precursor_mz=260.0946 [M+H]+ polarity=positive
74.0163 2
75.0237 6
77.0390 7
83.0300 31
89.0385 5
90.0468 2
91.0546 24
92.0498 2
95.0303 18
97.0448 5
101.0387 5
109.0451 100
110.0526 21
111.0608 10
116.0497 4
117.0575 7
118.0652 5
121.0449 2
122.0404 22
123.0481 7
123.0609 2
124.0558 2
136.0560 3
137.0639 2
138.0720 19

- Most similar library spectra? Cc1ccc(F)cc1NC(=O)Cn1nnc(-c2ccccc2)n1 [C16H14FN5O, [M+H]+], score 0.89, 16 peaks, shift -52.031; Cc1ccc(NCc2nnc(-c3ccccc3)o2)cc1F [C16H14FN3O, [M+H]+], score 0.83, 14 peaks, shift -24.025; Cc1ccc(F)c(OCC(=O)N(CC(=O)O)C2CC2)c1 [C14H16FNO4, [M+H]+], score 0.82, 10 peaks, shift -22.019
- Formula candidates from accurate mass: C12H10FN5O (+1.5 ppm), C7H13N7O2S (+8.4 ppm), C8H16ClF2N3O2 (-10.0 ppm); 24 CHNOPSFCl formulas within 10 ppm
- what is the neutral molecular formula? C12H10FN5O
- Deduce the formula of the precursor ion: C12H11FN5O+
- Detected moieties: amide; nitrile; benzene ring; aryl fluoride
- Compound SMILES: Cc1ccc(NC(=O)Cn2cnnc2C#N)cc1F
- Which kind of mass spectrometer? Bruker timsTOF Pro 2
- Collision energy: 60 eV
- CCS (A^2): 167.1
